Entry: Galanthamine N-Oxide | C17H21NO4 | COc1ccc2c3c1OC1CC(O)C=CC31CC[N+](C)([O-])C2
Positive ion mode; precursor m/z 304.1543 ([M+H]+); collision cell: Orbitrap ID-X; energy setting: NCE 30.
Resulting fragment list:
mz,intensity,formula
60.0443,65,C2H6NO+
209.0960,107,C15H13O+
213.0908,999,C14H13O2+
225.0910,37,C15H13O2+
231.1014,573,C14H15O3+
244.1329,30,C15H18NO2+
286.1438,45,C17H20NO3+
304.1540,499,C17H22NO4+
